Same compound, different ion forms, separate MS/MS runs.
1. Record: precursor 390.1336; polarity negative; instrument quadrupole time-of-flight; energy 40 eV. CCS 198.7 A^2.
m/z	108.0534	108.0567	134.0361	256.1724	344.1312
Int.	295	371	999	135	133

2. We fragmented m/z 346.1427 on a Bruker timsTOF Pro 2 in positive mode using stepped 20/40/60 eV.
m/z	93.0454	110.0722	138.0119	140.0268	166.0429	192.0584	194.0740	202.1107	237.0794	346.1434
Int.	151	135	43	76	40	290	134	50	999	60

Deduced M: 345.1354 from 390.1336 as [M+HCOO]-, 345.1354 from 346.1427 as [M+H]+.
Neutral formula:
C17H20ClN5O
Fragment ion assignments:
from the [M+H]+ precursor, 237.0794 C12H14ClN2O+, 194.0740 C11H13ClN+, 192.0584 C11H11ClN+, 110.0722 C5H8N3+, 93.0454 C5H5N2+
What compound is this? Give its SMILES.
O=C(NCc1cnccn1)NCC1CCN(c2ccc(Cl)cc2)C1
